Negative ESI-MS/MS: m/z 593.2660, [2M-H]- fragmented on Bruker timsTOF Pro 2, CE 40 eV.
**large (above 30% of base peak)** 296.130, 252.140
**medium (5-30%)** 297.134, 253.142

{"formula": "C18H19NO3", "smiles": "Cc1cccc(CCC(=O)NCc2cccc(C(=O)O)c2)c1"}
